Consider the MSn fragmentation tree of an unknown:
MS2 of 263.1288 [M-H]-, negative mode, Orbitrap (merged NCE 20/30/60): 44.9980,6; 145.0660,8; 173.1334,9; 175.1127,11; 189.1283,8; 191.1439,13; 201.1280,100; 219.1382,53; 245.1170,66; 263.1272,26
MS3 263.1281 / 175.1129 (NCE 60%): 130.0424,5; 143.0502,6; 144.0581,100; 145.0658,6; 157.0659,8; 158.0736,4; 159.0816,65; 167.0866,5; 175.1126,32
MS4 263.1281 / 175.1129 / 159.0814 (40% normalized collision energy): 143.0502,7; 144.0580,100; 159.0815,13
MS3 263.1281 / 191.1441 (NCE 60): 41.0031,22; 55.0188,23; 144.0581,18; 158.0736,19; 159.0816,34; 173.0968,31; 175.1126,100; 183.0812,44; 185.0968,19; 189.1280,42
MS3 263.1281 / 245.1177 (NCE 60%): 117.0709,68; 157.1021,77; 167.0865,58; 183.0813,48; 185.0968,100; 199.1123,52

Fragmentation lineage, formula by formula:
C15H19O4-, minus C3H4O3 gives C12H15O-, minus CH4 gives C11H11O-
C15H19O4-, minus C2O3 gives C13H19O-
C15H19O4-, minus H2O gives C15H17O3-
Q: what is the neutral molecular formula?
C15H20O4
Write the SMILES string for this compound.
CC1=C2CC(C)(C)CC2C(O)C2=C(C1)C(=O)OC2O
Proper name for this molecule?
Blennin B
